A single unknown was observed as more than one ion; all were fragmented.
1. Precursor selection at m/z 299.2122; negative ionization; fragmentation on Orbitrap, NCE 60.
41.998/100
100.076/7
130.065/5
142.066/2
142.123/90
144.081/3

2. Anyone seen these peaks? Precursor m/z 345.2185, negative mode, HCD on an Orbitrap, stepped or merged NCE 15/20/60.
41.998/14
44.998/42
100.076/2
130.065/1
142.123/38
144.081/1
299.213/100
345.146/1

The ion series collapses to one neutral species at 300.2195 from 299.2122 as [M-H]-, 300.2203 from 345.2185 as [M+HCOO]-.
So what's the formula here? C19H28N2O
Write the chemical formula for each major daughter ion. from the [M-H]- precursor, 144.081 C10H10N-, 142.123 C8H16NO-, 130.065 C9H8N-, 100.076 C5H10NO-, 41.998 CNO-
Please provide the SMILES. CCCC(CCC)C(=O)NCCc1c[nH]c2ccc(C)cc12
